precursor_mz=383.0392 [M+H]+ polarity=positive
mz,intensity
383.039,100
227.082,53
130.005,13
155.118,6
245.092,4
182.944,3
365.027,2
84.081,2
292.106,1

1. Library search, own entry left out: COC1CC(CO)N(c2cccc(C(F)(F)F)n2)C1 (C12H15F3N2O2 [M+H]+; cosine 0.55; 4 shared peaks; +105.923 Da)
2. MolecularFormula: C19H15BrN2O2
3. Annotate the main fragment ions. 227.082 C13H11N2O2+
4. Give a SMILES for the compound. CC(=O)c1nn(-c2cccc(C)c2)cc1C(=O)c1cccc(Br)c1
5. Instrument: Orbitrap ID-X
6. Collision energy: 20% (normalized)
